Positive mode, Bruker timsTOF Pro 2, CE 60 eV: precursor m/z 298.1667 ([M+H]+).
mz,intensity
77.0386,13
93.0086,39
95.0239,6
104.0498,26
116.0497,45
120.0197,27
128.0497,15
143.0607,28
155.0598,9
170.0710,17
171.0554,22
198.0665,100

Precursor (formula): C16H20N5O+. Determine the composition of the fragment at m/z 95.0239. C4H3N2O+. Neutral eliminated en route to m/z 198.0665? C5H12N2. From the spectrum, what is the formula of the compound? C16H19N5O. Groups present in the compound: tertiary amine, urea, benzene ring, pyrimidine. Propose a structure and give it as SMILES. c1cccc(-c2ncc(NC(=O)N3CC(N(C)C)C3)cn2)c1. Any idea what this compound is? 3-(dimethylamino)-N-(2-phenylpyrimidin-5-yl)azetidine-1-carboxamide.
